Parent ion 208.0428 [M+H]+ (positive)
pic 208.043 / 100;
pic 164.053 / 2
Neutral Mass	207.0354
Formula	C10H9NO2S
Smiles	Cc1cc(C)c2cc(C(=O)O)sc2n1
Instrument	Orbitrap ID-X
Collision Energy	NCE 20%
